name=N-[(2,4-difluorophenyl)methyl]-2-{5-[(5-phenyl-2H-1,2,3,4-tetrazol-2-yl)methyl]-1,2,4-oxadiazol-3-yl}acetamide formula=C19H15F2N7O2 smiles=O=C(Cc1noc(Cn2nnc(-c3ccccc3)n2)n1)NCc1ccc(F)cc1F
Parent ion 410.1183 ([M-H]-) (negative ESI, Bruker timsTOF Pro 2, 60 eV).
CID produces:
strong (>30%): 117.0451
medium (5-30%): 89.0400 [C7H5-] 93.0145 [C6H2F-] 145.0508 [C7H5N4-] 162.0352 168.0558
weak (<5%): 94.0057 113.0198 [C6H3F2-]
CCS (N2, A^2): 189.6
